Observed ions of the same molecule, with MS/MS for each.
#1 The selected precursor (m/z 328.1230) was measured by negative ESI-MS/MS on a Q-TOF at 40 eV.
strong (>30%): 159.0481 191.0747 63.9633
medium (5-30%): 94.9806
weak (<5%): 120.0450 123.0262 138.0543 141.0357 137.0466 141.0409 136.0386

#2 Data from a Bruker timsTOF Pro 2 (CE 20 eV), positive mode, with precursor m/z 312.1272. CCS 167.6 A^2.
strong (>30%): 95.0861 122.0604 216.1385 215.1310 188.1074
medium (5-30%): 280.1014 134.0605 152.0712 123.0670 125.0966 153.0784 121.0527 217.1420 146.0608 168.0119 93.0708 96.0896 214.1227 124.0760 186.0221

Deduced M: 329.1303 from 328.1230 as [M-H]-, 329.1305 from 312.1272 as [M+H-H2O]+.
Formula	C15H23NO5S
Fragments	from the [M-H]- precursor, 191.0747 C8H15O3S-; 159.0481 C7H11O2S-; 123.0262 C7H7S-; 120.0450 C7H6NO-; 63.9633 O2S-
Smiles	COC(CS(=O)(=O)Nc1c(O)cccc1CO)C1CCCC1
